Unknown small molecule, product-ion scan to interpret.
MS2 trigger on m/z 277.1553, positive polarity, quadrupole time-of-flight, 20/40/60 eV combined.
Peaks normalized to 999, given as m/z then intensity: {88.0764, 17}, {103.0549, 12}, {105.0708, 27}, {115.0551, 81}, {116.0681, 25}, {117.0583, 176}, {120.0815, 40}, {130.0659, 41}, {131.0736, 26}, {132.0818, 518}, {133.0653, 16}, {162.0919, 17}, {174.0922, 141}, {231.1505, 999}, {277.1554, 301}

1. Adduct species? [M+H]+
2. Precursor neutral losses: CH2O2 (formic acid (or H2O + CO)) to 231.1505
3. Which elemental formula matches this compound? C15H20N2O3
4. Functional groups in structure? carboxylic acid, amide, tertiary amine, benzene ring
5. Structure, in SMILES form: CCC(C(=O)O)N1CCc2c(cccc2NC(C)=O)C1
